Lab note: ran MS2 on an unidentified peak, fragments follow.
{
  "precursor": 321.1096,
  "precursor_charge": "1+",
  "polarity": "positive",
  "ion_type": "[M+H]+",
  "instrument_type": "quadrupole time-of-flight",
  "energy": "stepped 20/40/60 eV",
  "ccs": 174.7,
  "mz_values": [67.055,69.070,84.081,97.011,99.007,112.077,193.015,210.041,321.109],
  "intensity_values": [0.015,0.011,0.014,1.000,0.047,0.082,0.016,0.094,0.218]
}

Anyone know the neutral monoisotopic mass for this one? 320.1017. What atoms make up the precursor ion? C16H21N2OS2+. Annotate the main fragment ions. 210.041 C10H12NS2+, 112.077 C6H10NO+, 97.011 C5H5S+. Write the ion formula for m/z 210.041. C10H12NS2+. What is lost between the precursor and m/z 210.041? C6H9NO. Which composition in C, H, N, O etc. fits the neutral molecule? C16H20N2OS2. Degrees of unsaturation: 8. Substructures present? amide; primary amine; thiophene. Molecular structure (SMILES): NC1CCC(C(=O)N(Cc2cccs2)Cc2cccs2)C1.
